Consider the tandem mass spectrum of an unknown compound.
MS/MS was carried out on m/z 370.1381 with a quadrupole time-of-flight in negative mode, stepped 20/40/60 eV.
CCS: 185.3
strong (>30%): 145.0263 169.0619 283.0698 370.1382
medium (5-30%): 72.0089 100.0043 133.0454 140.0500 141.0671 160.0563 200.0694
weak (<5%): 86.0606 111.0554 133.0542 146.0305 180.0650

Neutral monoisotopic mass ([M-H]-): 370.1381 + 1.0073 = 371.1454 Da
Formula: C17H20F3N3O3, -0.8 ppm, RDBE 8 (one of 82 candidates at 10 ppm).
Main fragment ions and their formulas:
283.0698 C13H10F3N2O2-, loss of morpholine (C4H9NO)
200.0694 C10H9F3N-, loss of C7H10N2O3
169.0619 C7H9N2O3-, loss of C10H10F3N
160.0563 C10H7FN-, loss of C7H12F2N2O3
145.0263 C7H4F3-, loss of C10H15N3O3
140.0500 C10H6N-, loss of C7H13F3N2O3
133.0454 C9H6F-, loss of C8H13F2N3O3
Structural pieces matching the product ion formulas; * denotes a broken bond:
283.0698 *C(=O)CNC(=O)NC1CC1c1ccccc1C(F)(F)F
200.0694 *NC1CC1c1ccccc1C(F)(F)F
169.0619 *C(=O)NCC(=O)N1CCOCC1
145.0263 *c1ccccc1C(F)(F)F
What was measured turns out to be O=C(NCC(=O)N1CCOCC1)NC1CC1c1ccccc1C(F)(F)F, i.e. C17H20F3N3O3.
